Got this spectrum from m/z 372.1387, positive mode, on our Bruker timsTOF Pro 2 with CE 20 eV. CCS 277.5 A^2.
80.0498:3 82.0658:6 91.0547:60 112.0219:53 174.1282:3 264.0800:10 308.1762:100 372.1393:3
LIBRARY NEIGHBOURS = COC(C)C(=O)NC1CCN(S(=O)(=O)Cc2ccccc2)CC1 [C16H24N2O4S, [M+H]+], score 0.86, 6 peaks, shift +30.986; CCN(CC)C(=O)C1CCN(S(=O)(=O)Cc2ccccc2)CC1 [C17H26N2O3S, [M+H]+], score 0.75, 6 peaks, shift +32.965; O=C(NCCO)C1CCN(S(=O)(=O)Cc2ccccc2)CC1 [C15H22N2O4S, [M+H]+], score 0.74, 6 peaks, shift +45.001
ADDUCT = [M+H]+
FORMULA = C19H21N3O3S
PRECURSOR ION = C19H22N3O3S+
DIAGNOSTIC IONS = 91.0547 = benzyl/tropylium
GROUPS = sulfonamide; benzene ring; piperidine; imidazole
SMILES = O=c1[nH]c2ccccc2n1C1CCN(S(=O)(=O)Cc2ccccc2)CC1
